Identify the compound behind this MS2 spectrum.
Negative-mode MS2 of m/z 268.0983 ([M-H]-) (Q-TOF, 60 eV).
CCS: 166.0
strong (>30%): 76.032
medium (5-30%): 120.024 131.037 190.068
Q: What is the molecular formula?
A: C16H15NO3
Q: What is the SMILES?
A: COC(=O)c1ccc(C(=O)Nc2ccccc2C)cc1
Q: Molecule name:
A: methyl 4-[(2-methylphenyl)carbamoyl]benzoate
